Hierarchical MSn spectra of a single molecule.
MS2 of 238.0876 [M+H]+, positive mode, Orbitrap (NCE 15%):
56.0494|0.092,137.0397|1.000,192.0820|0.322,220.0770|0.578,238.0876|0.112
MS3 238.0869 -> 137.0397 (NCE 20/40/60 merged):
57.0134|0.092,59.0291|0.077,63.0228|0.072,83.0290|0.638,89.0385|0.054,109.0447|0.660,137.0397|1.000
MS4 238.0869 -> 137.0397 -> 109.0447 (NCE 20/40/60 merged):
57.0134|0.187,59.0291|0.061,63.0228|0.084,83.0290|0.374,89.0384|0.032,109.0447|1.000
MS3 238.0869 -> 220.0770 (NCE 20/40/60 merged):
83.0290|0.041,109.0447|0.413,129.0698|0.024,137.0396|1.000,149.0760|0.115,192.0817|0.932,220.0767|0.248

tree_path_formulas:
C12H13FNO3+ -(C4H7NO2)-> C8H6FO+ -(CO)-> C7H6F+
C12H13FNO3+ -(H2O)-> C12H11FNO2+
FORMULA	C12H12FNO3
SMILES	Cc1ccc(F)c(C(=O)NC2(C(=O)O)CC2)c1
